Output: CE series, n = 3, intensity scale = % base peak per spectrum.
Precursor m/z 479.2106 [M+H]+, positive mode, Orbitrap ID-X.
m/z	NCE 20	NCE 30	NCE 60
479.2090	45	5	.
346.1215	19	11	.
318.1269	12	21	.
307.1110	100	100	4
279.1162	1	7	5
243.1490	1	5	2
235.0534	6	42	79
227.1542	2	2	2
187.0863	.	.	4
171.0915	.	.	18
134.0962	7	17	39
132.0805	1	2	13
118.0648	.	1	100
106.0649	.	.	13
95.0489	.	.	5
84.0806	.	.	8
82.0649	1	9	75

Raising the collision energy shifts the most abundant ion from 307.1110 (C15H19N2O3S+) to 118.0648 (C8H8N+).
Assigned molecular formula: C26H30N4O3S
SMILES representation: c12ccccc1CN(C(=O)C1CCN(S(=O)(=O)c3c(C)nn(-c4ccccc4)c3C)CC1)CC2
Give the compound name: 2-{1-[(3,5-DIMETHYL-1-PHENYL-1H-PYRAZOL-4-YL)SULFONYL]PIPERIDINE-4-CARBONYL}-1,2,3,4-TETRAHYDROISOQUINOLINE
